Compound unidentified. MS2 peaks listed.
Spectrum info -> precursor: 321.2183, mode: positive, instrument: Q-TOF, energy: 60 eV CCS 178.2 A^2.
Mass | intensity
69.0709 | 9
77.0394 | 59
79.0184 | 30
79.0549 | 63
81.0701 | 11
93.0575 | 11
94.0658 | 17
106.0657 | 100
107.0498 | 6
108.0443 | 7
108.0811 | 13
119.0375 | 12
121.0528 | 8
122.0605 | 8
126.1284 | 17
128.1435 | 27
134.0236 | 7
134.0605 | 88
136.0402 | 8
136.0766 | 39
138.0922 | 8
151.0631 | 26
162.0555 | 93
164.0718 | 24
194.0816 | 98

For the [M+H]+ case the neutral comes to 321.2183 - 1.0073 = 320.2110 Da.
Searched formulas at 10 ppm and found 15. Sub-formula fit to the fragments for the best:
C11H28N8OS +1.1 ppm, 51%
C18H28N2O3 +3.2 ppm, 100%
C16H25FN6 -4.5 ppm, 54%
C13H29ClN6O +5.9 ppm, 43%
Checked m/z 162.0555 again - fits C9H8NO2+ under C18H28N2O3, nothing fits under C16H25FN6.
Final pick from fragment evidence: C18H28N2O3, at +3.2 ppm, RDBE 6.
Diagnostic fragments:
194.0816 C10H12NO3+, loss of C8H17N
162.0555 C9H8NO2+, loss of C9H21NO
151.0631 C8H9NO2+, loss of C10H20NO
136.0766 C8H10NO+, loss of C10H19NO2
134.0605 C8H8NO+, loss of C10H21NO2
128.1435 C8H18N+, loss of C10H11NO3
106.0657 C7H8N+, loss of C11H21NO3
79.0549 C6H7+, loss of C12H22N2O3
79.0184 C5H3O+, loss of C13H26N2O2
Taken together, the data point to CCc1[nH]c(C(=O)N2CC(C)CCCC2C)c(C)c1C(=O)OC (C18H28N2O3).
